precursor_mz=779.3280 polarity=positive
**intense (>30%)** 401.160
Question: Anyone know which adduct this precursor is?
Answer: [2M+Na]+
Question: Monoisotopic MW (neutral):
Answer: 378.1692
Question: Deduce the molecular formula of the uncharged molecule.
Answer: C21H22N4O3
Question: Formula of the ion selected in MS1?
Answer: C42H44N8NaO6+
Question: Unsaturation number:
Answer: 13
Question: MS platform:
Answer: Bruker timsTOF Pro 2
Question: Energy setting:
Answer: 40 eV
Question: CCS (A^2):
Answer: 282.5
